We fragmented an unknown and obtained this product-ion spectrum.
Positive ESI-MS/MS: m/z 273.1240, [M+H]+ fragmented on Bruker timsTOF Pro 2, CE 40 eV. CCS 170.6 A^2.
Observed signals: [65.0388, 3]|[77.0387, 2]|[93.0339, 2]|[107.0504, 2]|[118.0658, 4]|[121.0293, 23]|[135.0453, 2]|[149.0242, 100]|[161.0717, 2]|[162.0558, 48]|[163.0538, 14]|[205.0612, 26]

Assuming [M+H]+, what neutral mass results? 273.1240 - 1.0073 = 272.1167 Da.
Filtering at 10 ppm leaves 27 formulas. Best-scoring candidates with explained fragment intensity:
C8H22ClN4O2P -0.6 ppm, 77%
C7H18ClFN6O2 +1.3 ppm, 47%
C15H16N2O3 +2.3 ppm, 81%
C13H18F2N2S +3.1 ppm, 59%
C9H17N6O2P +6.1 ppm, 49%
Record: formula C15H16N2O3; mass accuracy +2.3 ppm; RDBE 9; chosen by fragment support.
Interpretation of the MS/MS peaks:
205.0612 C10H9N2O3+, loss of isoprene (C5H8)
121.0293 C7H5O2+, loss of C8H12N2O
65.0388 C5H5+, loss of C10H12N2O3
Give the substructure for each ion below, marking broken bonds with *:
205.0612 *OC(=O)c1ccc(-c2nnc(C)o2)cc1
121.0293 *OC(=O)c1ccc(*)cc1
The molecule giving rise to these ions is C=C(C)CCOC(=O)c1ccc(-c2nnc(C)o2)cc1 (C15H16N2O3).
